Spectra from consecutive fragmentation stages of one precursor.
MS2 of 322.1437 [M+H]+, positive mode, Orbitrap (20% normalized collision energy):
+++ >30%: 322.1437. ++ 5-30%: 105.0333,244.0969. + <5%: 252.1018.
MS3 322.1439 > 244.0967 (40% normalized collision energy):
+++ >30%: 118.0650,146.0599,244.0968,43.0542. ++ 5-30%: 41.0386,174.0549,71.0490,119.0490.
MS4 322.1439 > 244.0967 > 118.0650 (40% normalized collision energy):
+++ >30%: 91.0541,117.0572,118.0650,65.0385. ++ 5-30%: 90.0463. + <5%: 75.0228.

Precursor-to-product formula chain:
C20H20NO3+ -(C6H6)-> C14H14NO3+ -(C6H6O3)-> C8H8N+
- Write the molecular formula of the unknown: C20H19NO3
- Translate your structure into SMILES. Cc1c(C(=O)c2ccccc2)oc2cc(NC(=O)C(C)C)ccc12
